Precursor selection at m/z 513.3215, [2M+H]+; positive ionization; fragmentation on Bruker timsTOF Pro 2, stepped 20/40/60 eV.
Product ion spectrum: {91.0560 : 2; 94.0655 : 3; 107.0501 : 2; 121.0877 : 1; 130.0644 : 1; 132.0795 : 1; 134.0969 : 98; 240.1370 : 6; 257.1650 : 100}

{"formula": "C16H20N2O", "fragments": "257.1650 C16H21N2O+; 240.1370 C16H18NO+; 134.0969 C9H12N+", "smiles": "CN(C)c1cccc(CNCc2cccc(O)c2)c1", "name": "3-[({[3-(dimethylamino)phenyl]methyl}amino)methyl]phenol"}
